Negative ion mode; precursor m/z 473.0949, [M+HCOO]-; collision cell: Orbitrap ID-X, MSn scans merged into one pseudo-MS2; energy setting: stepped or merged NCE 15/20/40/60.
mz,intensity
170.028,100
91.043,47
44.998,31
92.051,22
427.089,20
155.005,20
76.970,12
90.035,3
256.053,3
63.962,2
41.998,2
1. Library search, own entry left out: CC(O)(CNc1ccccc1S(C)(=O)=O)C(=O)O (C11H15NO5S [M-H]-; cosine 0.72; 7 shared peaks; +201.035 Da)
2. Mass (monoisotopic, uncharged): 428.0961
3. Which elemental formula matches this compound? C22H21ClN2O3S
4. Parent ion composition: C23H22ClN2O5S-
5. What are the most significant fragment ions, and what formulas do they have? 427.089 C22H20ClN2O3S-, 170.028 C7H8NO2S-, 92.051 C6H6N-, 91.043 C6H5N-, 76.970 CHO2S-
6. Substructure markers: 41.998 = cyanate
7. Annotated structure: N(Cc1ccccc1Cl)C(=O)c1ccc(CN(c2ccccc2)S(C)(=O)=O)cc1
